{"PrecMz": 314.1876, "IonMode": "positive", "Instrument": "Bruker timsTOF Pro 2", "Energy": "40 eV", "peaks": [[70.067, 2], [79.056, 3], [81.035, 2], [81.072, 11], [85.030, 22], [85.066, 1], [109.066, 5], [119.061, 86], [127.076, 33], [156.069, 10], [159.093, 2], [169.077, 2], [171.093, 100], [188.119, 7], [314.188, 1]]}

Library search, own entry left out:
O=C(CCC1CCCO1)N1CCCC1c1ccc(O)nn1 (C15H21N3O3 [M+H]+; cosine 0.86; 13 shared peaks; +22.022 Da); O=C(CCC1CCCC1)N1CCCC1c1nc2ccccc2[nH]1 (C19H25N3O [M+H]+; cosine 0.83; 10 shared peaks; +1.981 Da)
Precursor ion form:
[M+H]+
Empirical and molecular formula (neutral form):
C18H23N3O2
Canonical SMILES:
O=C(CCC1CCCO1)N1CCCC1c1nc2ccccc2[nH]1
